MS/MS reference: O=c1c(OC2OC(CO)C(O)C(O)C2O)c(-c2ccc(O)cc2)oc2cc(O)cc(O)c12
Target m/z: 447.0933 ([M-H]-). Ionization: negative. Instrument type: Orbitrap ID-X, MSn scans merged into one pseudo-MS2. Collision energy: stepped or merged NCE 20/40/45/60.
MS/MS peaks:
major (over 30%)	227.034 / 255.029 / 284.031
moderate (5 to 30%)	182.037 / 183.045 / 211.039 / 285.039 / 447.091
